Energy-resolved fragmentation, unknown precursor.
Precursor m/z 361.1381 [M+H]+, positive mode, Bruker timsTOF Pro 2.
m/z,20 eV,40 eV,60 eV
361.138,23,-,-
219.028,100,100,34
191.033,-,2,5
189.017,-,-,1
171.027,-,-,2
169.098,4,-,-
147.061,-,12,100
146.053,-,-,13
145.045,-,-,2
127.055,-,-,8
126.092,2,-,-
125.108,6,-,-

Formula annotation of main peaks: 219.028 C12H8FOS+. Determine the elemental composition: C19H21FN2O2S. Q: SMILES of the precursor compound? Cc1cc(C(=O)N2CCC(CC(N)=O)CC2)sc1-c1ccc(F)cc1.
